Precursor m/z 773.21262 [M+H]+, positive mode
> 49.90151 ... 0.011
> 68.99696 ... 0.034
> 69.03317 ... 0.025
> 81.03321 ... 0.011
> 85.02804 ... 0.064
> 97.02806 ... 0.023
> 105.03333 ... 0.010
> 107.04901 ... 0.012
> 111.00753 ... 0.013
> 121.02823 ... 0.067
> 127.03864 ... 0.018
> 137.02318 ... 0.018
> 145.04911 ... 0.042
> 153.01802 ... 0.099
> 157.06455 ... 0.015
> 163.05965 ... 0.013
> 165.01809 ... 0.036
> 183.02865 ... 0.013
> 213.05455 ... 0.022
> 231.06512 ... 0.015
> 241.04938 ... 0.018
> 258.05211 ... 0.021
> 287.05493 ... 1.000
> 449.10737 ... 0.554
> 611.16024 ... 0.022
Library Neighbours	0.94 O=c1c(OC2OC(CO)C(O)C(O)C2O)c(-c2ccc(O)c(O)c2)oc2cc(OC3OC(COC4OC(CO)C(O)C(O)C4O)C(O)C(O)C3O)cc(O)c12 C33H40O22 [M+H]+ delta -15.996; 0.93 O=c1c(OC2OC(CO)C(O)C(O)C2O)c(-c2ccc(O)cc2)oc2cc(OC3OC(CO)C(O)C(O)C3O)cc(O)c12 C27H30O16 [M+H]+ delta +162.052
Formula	C33H40O21
Diagnostic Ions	153.01802 = flavonoid A-ring RDA ion (1,3A+)
Class	Phenylpropanoids and polyketides / Flavonoids
Np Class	Shikimates and Phenylpropanoids / Flavonoids / Flavonols
Smiles	O=c1c(OC2OC(CO)C(O)C(O)C2OC2OC(CO)C(O)C(O)C2O)c(-c2ccc(O)cc2)oc2cc(OC3OC(CO)C(O)C(O)C3O)cc(O)c12
Name	Kaempferol 3-sophoroside-7-glucoside
Reported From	Equisetum ramosissimum, Crocus sativus, Brassica napus, Equisetum hyemale, among others
Instrument	Orbitrap ID-X, MSn scans merged into one pseudo-MS2
Collision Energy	stepped or merged NCE 15/20/40/60
